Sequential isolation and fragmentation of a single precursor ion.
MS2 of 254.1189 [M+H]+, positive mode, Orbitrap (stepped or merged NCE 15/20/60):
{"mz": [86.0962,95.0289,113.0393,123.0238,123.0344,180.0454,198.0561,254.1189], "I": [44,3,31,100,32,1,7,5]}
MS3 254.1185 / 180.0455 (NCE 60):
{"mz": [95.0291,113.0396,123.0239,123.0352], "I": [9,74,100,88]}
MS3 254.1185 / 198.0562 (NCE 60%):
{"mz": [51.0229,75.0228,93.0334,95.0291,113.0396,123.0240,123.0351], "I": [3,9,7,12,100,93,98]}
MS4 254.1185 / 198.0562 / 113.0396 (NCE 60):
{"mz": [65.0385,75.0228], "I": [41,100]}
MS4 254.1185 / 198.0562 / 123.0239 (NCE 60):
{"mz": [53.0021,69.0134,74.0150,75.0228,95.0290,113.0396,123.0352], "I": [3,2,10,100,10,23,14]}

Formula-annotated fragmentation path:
C13H17FNO3+, minus C4H10O gives C9H7FNO2+
C13H17FNO3+, minus C4H8 gives C9H9FNO3+, minus C2H5NO2 gives C7H4FO+
formula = C13H16FNO3
smiles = CCC(C)N(CC(=O)O)C(=O)c1ccc(F)cc1
